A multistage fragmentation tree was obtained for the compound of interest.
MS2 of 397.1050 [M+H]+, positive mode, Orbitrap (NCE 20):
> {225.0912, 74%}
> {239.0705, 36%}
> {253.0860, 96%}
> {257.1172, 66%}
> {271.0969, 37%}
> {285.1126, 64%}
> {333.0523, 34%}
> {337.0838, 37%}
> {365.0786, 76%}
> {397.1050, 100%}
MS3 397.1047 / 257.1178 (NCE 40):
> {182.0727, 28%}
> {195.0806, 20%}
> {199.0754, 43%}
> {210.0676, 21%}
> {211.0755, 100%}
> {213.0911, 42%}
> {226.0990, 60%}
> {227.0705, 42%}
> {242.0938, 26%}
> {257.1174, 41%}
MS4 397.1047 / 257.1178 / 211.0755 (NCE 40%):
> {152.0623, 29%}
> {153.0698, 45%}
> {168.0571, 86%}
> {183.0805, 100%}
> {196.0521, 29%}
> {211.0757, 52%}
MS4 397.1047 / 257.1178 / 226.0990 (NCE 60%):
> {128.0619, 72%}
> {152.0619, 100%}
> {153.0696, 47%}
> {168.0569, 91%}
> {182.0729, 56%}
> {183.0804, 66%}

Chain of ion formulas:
C18H22O8P+, minus C2H5O5P gives C16H17O3+, minus C2H6O gives C14H11O2+
C18H22O8P+, minus C2H5O5P gives C16H17O3+, minus CH3O gives C15H14O2+
Q: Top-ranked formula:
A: C18H21O8P
Q: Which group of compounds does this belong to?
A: Phenylpropanoids and polyketides / Stilbenes
Q: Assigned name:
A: Fosbretabulin
Q: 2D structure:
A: O=P(O)(O)Oc1cc(C=Cc2cc(OC)c(OC)c(OC)c2)ccc1OC
